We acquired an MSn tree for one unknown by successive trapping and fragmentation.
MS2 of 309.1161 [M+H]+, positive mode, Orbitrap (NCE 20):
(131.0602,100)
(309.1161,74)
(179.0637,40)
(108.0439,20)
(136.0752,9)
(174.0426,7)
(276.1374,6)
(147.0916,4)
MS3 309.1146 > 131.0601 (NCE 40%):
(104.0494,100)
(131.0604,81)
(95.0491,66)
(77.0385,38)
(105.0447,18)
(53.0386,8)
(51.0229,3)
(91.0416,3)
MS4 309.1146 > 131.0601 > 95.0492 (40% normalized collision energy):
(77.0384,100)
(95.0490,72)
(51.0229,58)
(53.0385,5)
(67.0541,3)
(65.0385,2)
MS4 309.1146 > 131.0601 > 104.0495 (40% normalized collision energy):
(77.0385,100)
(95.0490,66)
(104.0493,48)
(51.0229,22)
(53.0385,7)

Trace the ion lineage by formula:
C17H17N4S+ -(C9H10N2S)-> C8H7N2+ -(CHN)-> C7H6N+
formula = C17H16N4S
smiles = CCn1c(SCc2nc3ccccc3[nH]2)nc2ccccc21
